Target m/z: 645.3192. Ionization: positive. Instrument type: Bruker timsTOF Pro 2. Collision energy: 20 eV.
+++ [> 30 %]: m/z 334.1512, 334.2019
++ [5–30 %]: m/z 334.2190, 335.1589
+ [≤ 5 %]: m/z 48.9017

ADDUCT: [2M+Na]+
NEUTRAL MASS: 311.1634
FORMULA: C18H21N3O2
